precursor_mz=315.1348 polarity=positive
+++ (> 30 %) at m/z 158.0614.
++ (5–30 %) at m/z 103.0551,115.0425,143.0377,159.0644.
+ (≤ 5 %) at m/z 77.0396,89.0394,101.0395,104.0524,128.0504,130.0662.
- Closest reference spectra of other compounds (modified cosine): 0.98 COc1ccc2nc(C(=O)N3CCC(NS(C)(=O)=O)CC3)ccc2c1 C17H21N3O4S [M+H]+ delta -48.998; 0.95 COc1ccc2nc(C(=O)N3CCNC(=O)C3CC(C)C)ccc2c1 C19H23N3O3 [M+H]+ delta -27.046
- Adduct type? [M+H]+
- What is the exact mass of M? 314.1267
- Which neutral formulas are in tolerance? C12H21F3N2O2S (-0.2 ppm), C17H18N2O4 (+2.8 ppm), C14H28ClFS2 (-9.5 ppm); 48 CHNOPSFCl formulas within 10 ppm
- Top-ranked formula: C17H18N2O4
- Which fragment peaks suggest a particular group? 77.0396 = phenyl
- Rings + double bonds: 10
- Which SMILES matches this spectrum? COc1ccc2nc(C(=O)N3CCCC(C(=O)O)C3)ccc2c1
- Instrument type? Bruker timsTOF Pro 2
- Energy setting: 60 eV
- Collision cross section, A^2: 170.1
